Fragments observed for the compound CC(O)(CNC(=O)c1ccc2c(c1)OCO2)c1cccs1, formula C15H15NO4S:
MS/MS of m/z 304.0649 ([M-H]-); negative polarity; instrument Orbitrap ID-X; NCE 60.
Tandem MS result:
{"data": [[41.998,12],[56.980,3],[70.029,47],[82.995,100],[91.018,20],[93.034,8],[98.024,38],[109.029,9],[121.029,9],[148.040,7],[220.061,8]]}
